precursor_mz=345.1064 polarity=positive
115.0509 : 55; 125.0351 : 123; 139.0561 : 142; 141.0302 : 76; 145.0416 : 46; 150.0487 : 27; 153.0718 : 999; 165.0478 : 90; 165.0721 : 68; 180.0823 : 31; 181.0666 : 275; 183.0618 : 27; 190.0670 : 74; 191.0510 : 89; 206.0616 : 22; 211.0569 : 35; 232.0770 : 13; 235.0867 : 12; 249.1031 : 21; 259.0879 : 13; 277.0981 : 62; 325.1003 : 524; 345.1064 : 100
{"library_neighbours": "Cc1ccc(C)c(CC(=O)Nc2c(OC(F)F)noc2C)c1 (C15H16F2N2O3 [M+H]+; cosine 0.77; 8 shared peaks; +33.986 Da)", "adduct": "[M+H]+", "candidate_formulas": "C12H25ClN2O3S2 (-1.1 ppm), C15H15F3N2O4 (+2.1 ppm), C26H13F (-2.9 ppm); 95 CHNOPSFCl formulas within 10 ppm", "formula": "C15H15F3N2O4", "neutral_losses": "FH (hydrogen fluoride) to 325.1003", "smiles": "c1ccc(OC)c(F)c1CCC(=O)Nc1c(OC(F)F)noc1C", "instrument": "Bruker timsTOF Pro 2", "collision_energy": "20 eV", "ccs": "169.6"}
